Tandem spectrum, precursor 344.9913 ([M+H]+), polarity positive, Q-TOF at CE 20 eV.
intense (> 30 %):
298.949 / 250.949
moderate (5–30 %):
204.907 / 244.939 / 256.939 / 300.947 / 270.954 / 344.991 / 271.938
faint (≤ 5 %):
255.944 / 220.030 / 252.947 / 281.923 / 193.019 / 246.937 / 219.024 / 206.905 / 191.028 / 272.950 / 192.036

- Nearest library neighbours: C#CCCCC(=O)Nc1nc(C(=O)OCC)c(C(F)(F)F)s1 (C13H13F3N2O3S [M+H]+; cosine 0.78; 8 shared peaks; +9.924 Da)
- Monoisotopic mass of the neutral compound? 343.9830
- Give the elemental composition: C12H13BrN2O3S
- Assign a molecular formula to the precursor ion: C12H14BrN2O3S+
- Exercise: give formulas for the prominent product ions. 298.949 C10H8BrN2O2S+, 270.954 C9H8BrN2OS+, 256.939 C8H6BrN2OS+, 255.944 C9H7BrNOS+, 250.949 C6H8BrN2O2S+, 244.939 C7H6BrN2OS+, 220.030 C10H8N2O2S+, 204.907 C4H2BrN2OS+
- Elucidated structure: C#CCCCC(=O)Nc1nc(C(=O)OCC)c(Br)s1
